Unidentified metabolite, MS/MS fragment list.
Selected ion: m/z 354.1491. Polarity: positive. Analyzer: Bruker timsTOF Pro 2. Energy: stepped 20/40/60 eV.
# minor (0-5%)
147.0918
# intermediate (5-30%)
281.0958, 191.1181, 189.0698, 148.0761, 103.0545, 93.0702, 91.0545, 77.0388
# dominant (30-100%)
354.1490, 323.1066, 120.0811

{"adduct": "[M+H]+", "precursor_ion": "C16H24N3O4S+", "fragments": "323.1066 C15H19N2O4S+, 281.0958 C13H17N2O3S+, 191.1181 C11H15N2O+, 148.0761 C9H10NO+, 147.0918 C9H11N2+, 120.0811 C8H10N+, 103.0545 C8H7+, 91.0545 C7H7+", "neutral_losses": "CH5N (methylamine) to 323.1066", "formula": "C16H23N3O4S", "rdbe": "7", "smiles": "N(C)C(=O)CC1CS(=O)(=O)CCN1C(=O)c1ccc(C(C)C)cn1", "name": "2-{1,1-dioxo-4-[5-(propan-2-yl)pyridine-2-carbonyl]-1lambda6-thiomorpholin-3-yl}-N-methylacetamide"}
